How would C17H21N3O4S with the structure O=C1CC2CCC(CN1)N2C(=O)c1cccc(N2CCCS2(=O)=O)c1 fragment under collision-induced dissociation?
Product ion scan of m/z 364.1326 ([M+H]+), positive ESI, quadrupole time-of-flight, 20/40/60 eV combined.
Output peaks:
104.051 24 C7H6N+
117.058 11 C8H7N+
123.093 12 C7H11N2+
196.044 12 C9H10NO2S+
224.038 100 C10H10NO3S+
322.121 29 C15H20N3O3S+
346.122 20 C17H20N3O3S+
364.133 70 C17H22N3O4S+
Ion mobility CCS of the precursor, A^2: 174.6
